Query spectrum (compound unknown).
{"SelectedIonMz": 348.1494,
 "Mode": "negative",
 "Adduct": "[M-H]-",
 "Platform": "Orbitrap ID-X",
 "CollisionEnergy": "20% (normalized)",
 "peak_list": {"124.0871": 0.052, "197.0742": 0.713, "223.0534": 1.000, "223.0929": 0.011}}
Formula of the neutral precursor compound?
C16H23N5O2S
Report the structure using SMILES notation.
CCCn1nccc1NC(=O)NC(CC)C(=O)NCc1cccs1
